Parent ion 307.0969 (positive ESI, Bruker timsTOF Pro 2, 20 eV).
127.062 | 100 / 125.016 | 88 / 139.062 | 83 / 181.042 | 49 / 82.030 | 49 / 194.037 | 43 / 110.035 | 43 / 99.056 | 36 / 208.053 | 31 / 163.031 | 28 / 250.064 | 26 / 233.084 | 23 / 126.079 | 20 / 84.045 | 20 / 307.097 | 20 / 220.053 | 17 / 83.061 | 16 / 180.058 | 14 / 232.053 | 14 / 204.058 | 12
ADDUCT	[M+H]+
FORMULA	C14H15ClN4O2
FRAGMENTS	139.062 C5H7N4O+; 127.062 C4H7N4O+; 125.016 C7H6Cl+
RDBE	9
GROUPS	amide; alcohol; benzene ring; pyrrolidine; aryl chloride
SMILES	c1cc(C2C(O)CCN2C(=O)c2cn(C)nn2)ccc1Cl
